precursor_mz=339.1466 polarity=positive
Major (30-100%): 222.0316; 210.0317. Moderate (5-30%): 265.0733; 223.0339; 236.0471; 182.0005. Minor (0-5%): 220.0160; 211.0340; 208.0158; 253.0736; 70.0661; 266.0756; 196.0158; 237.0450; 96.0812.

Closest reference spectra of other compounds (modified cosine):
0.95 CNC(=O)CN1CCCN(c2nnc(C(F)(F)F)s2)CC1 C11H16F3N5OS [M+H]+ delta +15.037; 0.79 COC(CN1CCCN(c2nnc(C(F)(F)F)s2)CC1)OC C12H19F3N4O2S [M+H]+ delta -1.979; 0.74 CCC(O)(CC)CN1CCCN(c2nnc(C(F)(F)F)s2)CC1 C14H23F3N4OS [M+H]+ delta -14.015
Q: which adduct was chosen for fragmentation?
[M+H]+
Which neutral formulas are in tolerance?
C13H21F3N4OS (+1.5 ppm), C9H20FN8O3P (+3.9 ppm), C14H24ClFN2O4 (-4.6 ppm), C14H23FO8 (+4.8 ppm); 51 CHNOPSFCl formulas within 10 ppm
Top-ranked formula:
C13H21F3N4OS
Determine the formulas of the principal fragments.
265.0733 C9H12F3N4S+, 222.0316 C7H7F3N3S+, 210.0317 C6H7F3N3S+
Which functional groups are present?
alcohol; tertiary amine; trifluoromethyl
Which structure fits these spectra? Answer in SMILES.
CC(C)(O)CCN1CCCN(c2nnc(C(F)(F)F)s2)CC1
Give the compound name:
2-methyl-4-{4-[5-(trifluoromethyl)-1,3,4-thiadiazol-2-yl]-1,4-diazepan-1-yl}butan-2-ol
Instrument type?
Bruker timsTOF Pro 2
Collision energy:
40 eV
Collision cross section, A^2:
167.2
